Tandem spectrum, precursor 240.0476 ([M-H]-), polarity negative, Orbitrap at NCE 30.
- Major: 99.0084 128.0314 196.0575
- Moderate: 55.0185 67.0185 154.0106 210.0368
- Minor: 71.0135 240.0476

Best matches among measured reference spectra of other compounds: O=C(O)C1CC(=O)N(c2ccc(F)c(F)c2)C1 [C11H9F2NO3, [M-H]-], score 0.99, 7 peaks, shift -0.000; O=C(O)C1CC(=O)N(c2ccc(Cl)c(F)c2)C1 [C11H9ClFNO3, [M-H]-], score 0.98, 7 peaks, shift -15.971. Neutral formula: C11H9F2NO3. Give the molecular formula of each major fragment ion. 210.0368 C10H6F2NO2-, 196.0575 C10H8F2NO-, 154.0106 C7H2F2NO-, 128.0314 C6H4F2N-, 99.0084 C4H3O3-, 67.0185 C4H3O-, 55.0185 C3H3O-. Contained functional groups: carboxylic acid; lactam; benzene ring; aryl fluoride. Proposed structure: O=C(O)C1CC(=O)N(c2cc(F)cc(F)c2)C1.
